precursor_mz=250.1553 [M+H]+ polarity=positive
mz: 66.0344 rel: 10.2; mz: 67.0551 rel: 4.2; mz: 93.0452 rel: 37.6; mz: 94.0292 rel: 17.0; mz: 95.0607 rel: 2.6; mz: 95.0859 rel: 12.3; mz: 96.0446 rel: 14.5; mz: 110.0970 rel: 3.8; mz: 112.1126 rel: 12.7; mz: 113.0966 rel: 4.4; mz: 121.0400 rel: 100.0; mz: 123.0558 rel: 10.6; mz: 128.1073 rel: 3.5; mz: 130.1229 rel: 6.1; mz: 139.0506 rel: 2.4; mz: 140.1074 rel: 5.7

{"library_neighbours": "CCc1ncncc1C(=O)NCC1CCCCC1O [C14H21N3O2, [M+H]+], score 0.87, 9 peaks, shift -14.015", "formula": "C13H19N3O2", "smiles": "CCC1(CO)CCCN1C(=O)c1cncnc1C", "instrument": "Bruker timsTOF Pro 2", "collision_energy": "40 eV", "ccs": "158.2"}
